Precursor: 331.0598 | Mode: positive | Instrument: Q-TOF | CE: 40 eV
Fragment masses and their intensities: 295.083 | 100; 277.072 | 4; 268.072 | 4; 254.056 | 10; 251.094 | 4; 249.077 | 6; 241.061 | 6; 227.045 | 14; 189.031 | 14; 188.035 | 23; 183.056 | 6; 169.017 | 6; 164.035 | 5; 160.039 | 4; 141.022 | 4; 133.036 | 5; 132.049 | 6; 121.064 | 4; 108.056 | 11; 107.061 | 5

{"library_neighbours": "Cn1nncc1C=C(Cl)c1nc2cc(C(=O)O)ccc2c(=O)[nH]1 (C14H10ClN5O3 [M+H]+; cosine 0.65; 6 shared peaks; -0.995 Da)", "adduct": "[M+H]+", "neutral_mass": "330.0520", "candidate_formulas": "C11H20FO4PS2 (+0.2 ppm), C15H11ClN4O3 (+1.7 ppm), C13H7FN6O4 (+3.8 ppm), C24H10S (+6.7 ppm), C11H7ClN10O (+9.8 ppm); 105 CHNOPSFCl formulas within 10 ppm", "formula": "C15H11ClN4O3", "precursor_ion": "C15H12ClN4O3+", "fragments": "295.083 C15H11N4O3+; 249.077 C14H9N4O+; 107.061 C6H7N2+", "smiles": "Cn1cnc(C=C(Cl)c2nc3cc(C(=O)O)ccc3c(=O)[nH]2)c1"}
